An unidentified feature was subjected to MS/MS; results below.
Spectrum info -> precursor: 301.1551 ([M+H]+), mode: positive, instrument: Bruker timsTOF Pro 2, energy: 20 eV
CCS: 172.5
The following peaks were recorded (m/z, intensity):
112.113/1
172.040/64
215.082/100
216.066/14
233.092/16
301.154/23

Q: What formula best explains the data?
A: C17H20N2O3
Q: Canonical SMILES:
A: CCC1(C)COCCN1C(=O)c1ccc(-c2cnco2)cc1
